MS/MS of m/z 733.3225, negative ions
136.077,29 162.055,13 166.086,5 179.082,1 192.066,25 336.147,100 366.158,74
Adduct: [2M-H]-
Elemental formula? C19H21N5O3
Report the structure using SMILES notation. CC(CO)(NC(=O)Nc1ccn(Cc2ccccn2)n1)c1cccc(O)c1
MS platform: Bruker timsTOF Pro 2
Collision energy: 40 eV
Collision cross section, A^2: 248.0
